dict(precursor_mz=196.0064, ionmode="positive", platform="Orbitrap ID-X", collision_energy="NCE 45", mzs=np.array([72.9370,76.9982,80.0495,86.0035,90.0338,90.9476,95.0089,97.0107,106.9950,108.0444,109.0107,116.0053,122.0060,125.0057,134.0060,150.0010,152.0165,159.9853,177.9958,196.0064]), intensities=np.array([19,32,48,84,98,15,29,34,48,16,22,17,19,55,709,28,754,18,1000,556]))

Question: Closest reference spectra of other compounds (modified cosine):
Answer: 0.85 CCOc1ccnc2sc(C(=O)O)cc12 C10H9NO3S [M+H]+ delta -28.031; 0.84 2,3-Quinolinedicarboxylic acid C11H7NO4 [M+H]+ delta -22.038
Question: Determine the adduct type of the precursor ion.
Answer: [M+H]+
Question: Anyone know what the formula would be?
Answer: C8H5NO3S
Question: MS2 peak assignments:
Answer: 177.9958 C8H4NO2S+, 152.0165 C7H6NOS+, 134.0060 C7H4NS+
Question: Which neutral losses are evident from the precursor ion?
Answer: H2O (water) to 177.9958; CO2 (carbon dioxide) to 152.0165
Question: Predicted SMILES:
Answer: O=C(O)c1cc2cc[nH]c(=O)c2s1
